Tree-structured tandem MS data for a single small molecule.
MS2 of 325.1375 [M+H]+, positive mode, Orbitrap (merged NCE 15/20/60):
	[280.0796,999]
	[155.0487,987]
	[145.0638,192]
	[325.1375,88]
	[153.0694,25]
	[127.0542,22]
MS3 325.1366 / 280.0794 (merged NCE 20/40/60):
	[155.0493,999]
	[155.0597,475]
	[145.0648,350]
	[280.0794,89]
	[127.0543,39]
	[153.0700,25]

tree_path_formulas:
C19H21N2OS+, minus C2H7N gives C17H14NOS+
- Neutral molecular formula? C19H20N2OS
- Structure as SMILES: c1(C(CNC(=O)c2cccc3ccccc23)N(C)C)cccs1
